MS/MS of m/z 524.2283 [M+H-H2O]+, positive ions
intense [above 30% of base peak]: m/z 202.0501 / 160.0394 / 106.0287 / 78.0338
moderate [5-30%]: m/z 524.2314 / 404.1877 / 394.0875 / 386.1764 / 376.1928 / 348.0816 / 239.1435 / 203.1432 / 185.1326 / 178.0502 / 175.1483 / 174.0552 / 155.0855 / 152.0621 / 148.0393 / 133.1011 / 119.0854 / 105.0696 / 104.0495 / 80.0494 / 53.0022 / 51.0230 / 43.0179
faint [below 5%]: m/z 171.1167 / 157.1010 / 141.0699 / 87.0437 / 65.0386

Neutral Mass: 541.2312
Candidate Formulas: C29H35NO9 (+0.8 ppm), C19H34ClF2N9O5 (-4.4 ppm), C22H31F3N9O2P (+4.7 ppm); 174 CHNOPSFCl formulas within 5 ppm
Formula: C29H35NO9
Precursor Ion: C29H34NO8+
Fragments: 202.0501 C11H8NO3+; 160.0394 C9H6NO2+; 78.0338 C5H4N+
Class: Steroid lactones
Smiles: CC(=O)OCC1(C)C(OC(C)=O)CCC2(C)C1CC(O)C1(C)Oc3cc(-c4cccnc4)oc(=O)c3C(O)C21
Name: 7-deacetylpyripyropene A
Instrument: Orbitrap ID-X, MSn scans merged into one pseudo-MS2
Collision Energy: NCE 20/30/40/60 merged
